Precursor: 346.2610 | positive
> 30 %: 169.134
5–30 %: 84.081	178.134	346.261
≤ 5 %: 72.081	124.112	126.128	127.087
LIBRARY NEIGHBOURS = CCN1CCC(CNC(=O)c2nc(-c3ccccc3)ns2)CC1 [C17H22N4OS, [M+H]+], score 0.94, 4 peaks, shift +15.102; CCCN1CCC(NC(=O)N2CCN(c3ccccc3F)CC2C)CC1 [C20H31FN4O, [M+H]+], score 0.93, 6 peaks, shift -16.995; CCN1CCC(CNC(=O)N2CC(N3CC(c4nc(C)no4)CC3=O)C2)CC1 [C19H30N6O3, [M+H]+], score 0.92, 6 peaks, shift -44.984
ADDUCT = [M+H]+
FORMULA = C19H31N5O
FRAGMENTS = 178.134 C10H16N3+; 169.134 C9H17N2O+; 127.087 C6H11N2O+; 126.128 C8H16N+; 84.081 C5H10N+
SMILES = N1(C(=O)NCC(C)CN2CCCC2)CCN(Cc2ccccn2)CC1
INSTRUMENT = Bruker timsTOF Pro 2
COLLISION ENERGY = 20/40/60 eV combined
CCS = 191.0
